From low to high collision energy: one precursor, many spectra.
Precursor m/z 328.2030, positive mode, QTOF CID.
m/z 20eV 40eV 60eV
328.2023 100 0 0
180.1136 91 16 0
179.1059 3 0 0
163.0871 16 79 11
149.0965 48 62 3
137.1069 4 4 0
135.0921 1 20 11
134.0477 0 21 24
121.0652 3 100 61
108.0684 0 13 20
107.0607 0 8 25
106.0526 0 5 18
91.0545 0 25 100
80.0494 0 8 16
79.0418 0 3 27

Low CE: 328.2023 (C19H26N3O2+) most intense. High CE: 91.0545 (C7H7+) most intense.
How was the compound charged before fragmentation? [M+H]+. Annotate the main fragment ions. 180.1136 C9H14N3O+; 163.0871 C9H11N2O+; 149.0965 C10H13O+; 135.0921 C8H11N2+; 134.0477 C7H6N2O+; 108.0684 C6H8N2+; 107.0607 C6H7N2+; 106.0526 C6H6N2+. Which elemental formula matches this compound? C19H25N3O2. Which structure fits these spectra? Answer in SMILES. CCC(NC(=O)NC(C)(C)c1ccccc1OC)c1ccncc1.
